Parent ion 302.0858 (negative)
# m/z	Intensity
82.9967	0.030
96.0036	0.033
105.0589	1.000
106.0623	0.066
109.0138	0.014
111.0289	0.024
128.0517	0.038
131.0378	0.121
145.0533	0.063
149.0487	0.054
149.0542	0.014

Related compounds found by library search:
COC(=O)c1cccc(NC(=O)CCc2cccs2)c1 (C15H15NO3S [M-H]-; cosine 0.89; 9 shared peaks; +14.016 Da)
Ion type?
[M-H]-
Exact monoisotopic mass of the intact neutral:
303.0929
Formula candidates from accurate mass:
C16H17NO3S (+0.5 ppm), C8H16ClF2N5O3 (+6.9 ppm), C8H13F4N5O3 (-7.8 ppm); 45 CHNOPSFCl formulas within 10 ppm
What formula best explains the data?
C16H17NO3S
Compound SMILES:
COC(=O)c1ccc(C)c(NC(=O)CCc2cccs2)c1
Instrument:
Bruker timsTOF Pro 2
Collision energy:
60 eV
CCS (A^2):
177.9
